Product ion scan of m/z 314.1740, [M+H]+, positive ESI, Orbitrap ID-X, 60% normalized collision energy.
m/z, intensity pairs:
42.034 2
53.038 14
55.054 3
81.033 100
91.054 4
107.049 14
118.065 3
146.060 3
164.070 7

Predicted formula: C19H23NO3
Suggested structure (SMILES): O=C(COc1ccc(C2CCCCC2)cc1)NCc1ccco1
